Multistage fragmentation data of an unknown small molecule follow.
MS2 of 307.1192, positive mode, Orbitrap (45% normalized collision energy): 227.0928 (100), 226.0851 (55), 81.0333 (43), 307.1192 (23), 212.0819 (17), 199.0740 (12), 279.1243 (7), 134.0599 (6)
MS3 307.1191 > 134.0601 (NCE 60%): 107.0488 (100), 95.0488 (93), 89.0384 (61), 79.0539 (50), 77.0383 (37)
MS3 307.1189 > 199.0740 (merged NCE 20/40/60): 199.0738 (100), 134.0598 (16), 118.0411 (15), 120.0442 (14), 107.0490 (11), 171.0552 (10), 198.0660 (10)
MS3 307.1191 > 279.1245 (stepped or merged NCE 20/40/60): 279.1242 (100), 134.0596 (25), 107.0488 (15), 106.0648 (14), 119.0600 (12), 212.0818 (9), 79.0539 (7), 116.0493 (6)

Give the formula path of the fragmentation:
C17H15N4O2+ -(CO)-> C16H15N4O+
ADDUCT	[M+H]+
FORMULA	C17H14N4O2
SMILES	c1cc(-c2cnc3ccc(NCc4ccco4)nn23)ccc1O
NAME	IRAK inhibitor 2
